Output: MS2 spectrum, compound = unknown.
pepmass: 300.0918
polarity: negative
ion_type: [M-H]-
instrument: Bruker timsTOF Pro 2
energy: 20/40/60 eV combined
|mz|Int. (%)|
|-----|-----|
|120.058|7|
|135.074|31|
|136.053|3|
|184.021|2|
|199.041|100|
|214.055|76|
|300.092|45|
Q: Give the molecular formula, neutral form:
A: C13H19NO5S
Q: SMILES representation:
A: COc1cc(C)c(S(=O)(=O)NC(C)(C)C(=O)O)cc1C
Q: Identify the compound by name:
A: 2-(4-methoxy-2,5-dimethylbenzenesulfonamido)-2-methylpropanoic acid
